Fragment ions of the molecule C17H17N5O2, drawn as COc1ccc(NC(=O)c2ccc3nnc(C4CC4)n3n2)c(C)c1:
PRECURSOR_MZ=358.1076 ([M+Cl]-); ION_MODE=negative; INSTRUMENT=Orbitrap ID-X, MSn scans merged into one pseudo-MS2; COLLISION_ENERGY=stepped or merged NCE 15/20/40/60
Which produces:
m/z       相対強度 (%)
===================
64.0192   6
78.0223   3
89.0145   7
132.0567  4
159.0674  100
322.1312  37
